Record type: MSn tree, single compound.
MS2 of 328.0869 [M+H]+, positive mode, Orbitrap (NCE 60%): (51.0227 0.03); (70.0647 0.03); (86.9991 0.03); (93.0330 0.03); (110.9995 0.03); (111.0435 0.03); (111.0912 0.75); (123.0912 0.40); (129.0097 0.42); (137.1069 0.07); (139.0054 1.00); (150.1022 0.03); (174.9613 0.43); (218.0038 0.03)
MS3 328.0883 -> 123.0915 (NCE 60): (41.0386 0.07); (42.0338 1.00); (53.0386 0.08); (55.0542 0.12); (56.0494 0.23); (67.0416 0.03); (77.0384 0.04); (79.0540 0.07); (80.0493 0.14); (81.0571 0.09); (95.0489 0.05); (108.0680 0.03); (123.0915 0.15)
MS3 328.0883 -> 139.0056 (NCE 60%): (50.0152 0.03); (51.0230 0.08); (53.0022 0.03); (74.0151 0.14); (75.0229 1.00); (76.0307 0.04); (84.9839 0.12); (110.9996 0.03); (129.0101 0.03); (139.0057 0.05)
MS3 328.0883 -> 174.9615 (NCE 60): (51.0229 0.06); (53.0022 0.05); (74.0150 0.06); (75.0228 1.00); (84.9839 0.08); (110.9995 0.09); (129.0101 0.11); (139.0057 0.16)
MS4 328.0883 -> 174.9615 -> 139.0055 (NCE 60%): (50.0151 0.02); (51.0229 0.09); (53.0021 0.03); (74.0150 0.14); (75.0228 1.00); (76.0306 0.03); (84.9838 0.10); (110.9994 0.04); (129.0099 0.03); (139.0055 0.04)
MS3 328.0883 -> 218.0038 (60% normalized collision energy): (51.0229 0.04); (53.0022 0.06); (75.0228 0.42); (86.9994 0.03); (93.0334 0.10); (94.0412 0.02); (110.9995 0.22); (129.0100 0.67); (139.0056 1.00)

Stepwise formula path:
C14H19ClN3O2S+ -(C7H8ClNO2S)-> C7H11N2+
C14H19ClN3O2S+ -(C8H15N3)-> C6H4ClO2S+
C14H19ClN3O2S+ -(C6H10N2)-> C8H9ClNO2S+
Which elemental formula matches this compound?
C14H18ClN3O2S
Propose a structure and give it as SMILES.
Cc1nn(CCNS(=O)(=O)c2ccc(Cl)cc2)c(C)c1C
